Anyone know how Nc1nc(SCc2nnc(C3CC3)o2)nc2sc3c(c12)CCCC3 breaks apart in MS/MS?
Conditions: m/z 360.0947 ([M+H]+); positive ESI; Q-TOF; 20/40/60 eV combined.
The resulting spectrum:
150.028 ... 7
163.033 ... 10
177.049 ... 4
178.056 ... 4
179.064 ... 3
189.049 ... 17
191.065 ... 21
204.060 ... 8
205.067 ... 4
230.076 ... 3
236.032 ... 7
237.039 ... 10
248.032 ... 3
249.039 ... 4
250.047 ... 11
275.043 ... 6
276.051 ... 12
278.042 ... 8
327.116 ... 7
360.097 ... 100
